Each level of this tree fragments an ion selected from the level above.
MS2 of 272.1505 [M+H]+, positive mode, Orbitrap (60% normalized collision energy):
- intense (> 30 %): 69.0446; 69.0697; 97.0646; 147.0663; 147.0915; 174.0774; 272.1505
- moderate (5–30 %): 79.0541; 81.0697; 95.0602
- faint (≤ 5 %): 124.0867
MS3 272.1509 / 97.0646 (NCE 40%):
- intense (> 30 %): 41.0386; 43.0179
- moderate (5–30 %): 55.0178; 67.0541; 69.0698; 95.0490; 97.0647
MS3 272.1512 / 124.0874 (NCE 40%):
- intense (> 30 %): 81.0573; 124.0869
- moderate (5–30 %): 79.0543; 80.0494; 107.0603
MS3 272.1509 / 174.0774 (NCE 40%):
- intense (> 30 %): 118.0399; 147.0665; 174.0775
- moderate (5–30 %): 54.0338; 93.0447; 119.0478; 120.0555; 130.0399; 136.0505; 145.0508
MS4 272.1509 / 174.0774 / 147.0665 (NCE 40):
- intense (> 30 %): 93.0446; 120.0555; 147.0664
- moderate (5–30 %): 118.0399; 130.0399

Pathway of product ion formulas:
C14H18N5O+, minus C8H9N5 gives C6H9O+
C14H18N5O+, minus C6H10O gives C8H8N5+, minus CHN gives C7H7N4+
1. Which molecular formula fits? C14H17N5O
2. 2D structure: c1cn(-c2cc(N3CCC4(CCOC4)C3)ncn2)cn1
